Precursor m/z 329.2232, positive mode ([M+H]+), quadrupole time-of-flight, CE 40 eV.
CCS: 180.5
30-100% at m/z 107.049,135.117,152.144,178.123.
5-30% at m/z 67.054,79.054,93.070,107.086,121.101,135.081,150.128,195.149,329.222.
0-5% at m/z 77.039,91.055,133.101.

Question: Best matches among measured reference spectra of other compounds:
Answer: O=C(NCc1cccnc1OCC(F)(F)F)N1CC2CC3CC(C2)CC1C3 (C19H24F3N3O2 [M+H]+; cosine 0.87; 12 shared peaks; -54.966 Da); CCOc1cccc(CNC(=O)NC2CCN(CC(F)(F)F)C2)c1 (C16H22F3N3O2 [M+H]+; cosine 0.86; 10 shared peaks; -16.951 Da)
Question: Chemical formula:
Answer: C20H28N2O2
Question: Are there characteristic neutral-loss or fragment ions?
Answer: 107.049 = hydroxybenzyl
Question: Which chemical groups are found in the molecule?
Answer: phenol; urea; benzene ring
Question: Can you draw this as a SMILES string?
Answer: CC(Cc1ccc(O)cc1)NC(=O)N1CC2CC3CC(C2)CC1C3
